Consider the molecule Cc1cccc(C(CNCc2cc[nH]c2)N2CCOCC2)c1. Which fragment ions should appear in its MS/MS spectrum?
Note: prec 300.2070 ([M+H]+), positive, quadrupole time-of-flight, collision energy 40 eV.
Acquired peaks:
masses: [204.139, 184.113, 182.097, 169.090, 168.084, 167.087, 134.097, 119.074, 117.071, 115.056, 105.071, 88.076, 80.050]
heights: [33, 94, 7, 17, 8, 12, 100, 7, 18, 6, 11, 10, 90]
